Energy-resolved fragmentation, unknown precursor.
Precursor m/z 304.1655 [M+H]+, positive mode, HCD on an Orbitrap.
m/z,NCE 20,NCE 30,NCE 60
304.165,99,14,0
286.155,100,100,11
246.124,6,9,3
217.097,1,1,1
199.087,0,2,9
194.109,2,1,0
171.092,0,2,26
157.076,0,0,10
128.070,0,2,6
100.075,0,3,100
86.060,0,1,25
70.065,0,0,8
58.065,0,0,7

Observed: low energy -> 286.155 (C16H20N3O2+) base peak; high energy -> 100.075 (C5H10NO+) base peak.
What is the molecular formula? C16H21N3O3. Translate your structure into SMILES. C(C)C(O)c1nc2ccccc2n1CC(=O)N1CCOCC1.
